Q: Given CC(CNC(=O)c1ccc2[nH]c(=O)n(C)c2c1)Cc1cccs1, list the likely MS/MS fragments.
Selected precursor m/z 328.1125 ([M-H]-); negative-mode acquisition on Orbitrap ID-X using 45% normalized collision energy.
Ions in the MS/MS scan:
<mzs>132.032 146.048 147.056 189.054 202.062 230.093 313.089 328.112</mzs>
<intensities>94 168 999 62 104 64 57 331</intensities>
<assignment>"C7H4N2O-" "C8H6N2O-" "C8H7N2O-" "C9H7N3O2-" "C10H8N3O2-" "C12H12N3O2-" "C16H15N3O2S-" "C17H18N3O2S-"</assignment>
